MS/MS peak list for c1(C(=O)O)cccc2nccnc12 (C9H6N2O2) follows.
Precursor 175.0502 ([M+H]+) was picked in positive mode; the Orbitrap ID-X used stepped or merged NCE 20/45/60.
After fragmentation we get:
[51.0227, 2%];[75.0226, 4%];[78.0335, 3%];[92.0492, 6%];[102.0336, 16%];[120.0442, 14%];[129.0445, 23%];[147.0550, 41%];[157.0394, 21%];[175.0502, 100%]
